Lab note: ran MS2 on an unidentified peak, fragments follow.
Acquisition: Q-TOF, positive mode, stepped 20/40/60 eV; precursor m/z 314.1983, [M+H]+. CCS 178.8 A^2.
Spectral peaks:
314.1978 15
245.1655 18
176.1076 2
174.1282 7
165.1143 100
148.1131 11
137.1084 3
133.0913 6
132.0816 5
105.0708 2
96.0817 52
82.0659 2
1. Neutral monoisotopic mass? 313.1903
2. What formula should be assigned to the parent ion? C17H24N5O+
3. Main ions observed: 245.1655 C15H21N2O+, 165.1143 C8H13N4+, 148.1131 C10H14N+, 133.0913 C9H11N+, 96.0817 C6H10N+
4. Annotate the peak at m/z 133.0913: C9H11N+
5. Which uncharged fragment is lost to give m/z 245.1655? C2H3N3
6. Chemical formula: C17H23N5O
7. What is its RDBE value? 9
8. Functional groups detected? amide; tertiary amine; benzene ring; pyrrolidine
9. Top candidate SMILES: Cc1ccc(NC(=O)C(C)N2CCC(n3ccnn3)C2)c(C)c1
